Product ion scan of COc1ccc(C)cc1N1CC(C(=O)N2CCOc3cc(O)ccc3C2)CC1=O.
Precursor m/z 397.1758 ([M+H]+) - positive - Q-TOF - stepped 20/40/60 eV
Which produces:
Intense: 134.0610 [C8H8NO+]; 135.0688 [C8H9NO+]; 150.0924 [C9H12NO+]; 397.1768 [C22H25N2O5+]
Moderate: 248.0926 [C13H14NO4+]; 275.1401 [C15H19N2O3+]; 319.1752
Faint: 107.0734 [C7H9N+]; 126.0557 [C6H8NO2+]; 152.1193; 204.1033 [C12H14NO2+]
